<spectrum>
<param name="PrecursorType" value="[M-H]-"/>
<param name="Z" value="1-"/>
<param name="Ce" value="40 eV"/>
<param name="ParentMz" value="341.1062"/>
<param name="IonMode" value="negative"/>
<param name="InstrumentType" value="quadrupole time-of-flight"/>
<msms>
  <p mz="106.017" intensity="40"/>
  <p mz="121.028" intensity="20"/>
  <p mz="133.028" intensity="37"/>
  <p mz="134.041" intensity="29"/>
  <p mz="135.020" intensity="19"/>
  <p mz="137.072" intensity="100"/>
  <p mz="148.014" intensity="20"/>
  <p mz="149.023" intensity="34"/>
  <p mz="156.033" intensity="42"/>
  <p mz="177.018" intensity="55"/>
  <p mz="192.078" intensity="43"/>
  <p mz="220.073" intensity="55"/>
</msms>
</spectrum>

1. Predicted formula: C17H15FN4O3
2. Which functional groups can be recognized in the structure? amide; benzene ring; aryl fluoride
3. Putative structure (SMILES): c1ccc(F)c(-c2cc(NC(=O)c3ccc(=O)n(CCC)n3)on2)c1
